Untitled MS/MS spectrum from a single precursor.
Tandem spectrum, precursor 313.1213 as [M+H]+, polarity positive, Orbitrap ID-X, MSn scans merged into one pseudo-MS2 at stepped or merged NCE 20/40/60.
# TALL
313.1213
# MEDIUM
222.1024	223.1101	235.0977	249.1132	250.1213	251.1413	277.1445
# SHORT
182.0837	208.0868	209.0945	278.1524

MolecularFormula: C17H17ClN4
Please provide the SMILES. Cc1cc(N2CCCC2)n2ncc(-c3ccccc3Cl)c2n1
